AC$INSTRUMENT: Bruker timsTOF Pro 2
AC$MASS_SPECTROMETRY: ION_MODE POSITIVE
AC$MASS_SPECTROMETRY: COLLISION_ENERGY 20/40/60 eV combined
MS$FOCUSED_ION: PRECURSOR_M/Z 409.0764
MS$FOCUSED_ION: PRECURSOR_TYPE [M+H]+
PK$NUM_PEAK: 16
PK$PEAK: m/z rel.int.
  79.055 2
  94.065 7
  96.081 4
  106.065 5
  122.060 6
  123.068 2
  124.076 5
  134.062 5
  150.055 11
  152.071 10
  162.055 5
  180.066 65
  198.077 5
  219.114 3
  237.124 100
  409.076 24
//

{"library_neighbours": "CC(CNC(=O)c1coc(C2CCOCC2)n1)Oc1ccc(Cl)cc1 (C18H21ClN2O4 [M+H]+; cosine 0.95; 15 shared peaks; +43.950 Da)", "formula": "C18H21BrN2O4", "precursor_ion": "C18H22BrN2O4+", "fragments": "237.124 C12H17N2O3+; 180.066 C9H10NO3+; 152.071 C8H10NO2+; 150.055 C8H8NO2+; 134.062 C8H8NO+; 122.060 C7H8NO+; 106.065 C7H8N+; 94.065 C6H8N+", "smiles": "CC(CNC(=O)c1coc(C2CCOCC2)n1)Oc1cccc(Br)c1"}
